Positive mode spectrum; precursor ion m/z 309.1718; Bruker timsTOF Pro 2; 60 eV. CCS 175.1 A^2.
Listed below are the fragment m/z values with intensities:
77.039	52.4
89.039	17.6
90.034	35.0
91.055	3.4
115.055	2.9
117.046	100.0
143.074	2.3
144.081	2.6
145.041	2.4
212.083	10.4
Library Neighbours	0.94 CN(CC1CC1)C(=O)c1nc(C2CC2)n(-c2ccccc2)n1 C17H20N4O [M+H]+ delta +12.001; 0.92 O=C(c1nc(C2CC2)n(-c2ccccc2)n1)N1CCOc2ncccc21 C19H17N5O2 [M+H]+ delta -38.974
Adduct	[M+H]+
Formula	C18H20N4O
Fragments	212.083 C12H10N3O+, 77.039 C6H5+
Smiles	C=CCN(CC=C)C(=O)c1nc(C2CC2)n(-c2ccccc2)n1
